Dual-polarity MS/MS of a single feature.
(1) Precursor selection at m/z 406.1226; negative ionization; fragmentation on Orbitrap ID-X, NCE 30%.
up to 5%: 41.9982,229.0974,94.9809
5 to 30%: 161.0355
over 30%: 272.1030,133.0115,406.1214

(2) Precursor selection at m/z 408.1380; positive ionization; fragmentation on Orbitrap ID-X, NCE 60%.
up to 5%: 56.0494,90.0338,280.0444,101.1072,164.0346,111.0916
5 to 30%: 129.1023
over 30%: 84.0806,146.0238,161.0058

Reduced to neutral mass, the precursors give 407.1299 from 406.1226 as [M-H]-; 407.1307 from 408.1380 as [M+H]+.
formula: C22H21N3O3S
fragments: from the [M+H]+ precursor, 161.0058 C9H5OS+, 146.0238 C8H4NO2+, 129.1023 C6H13N2O+, 84.0806 C5H10N+, 56.0494 C3H6N+
class: 1-benzothiophenes
smiles: O=C(Nc1ccccc1C(=O)NC1CCCCNC1=O)c1cc2ccccc2s1
name: ANA-12
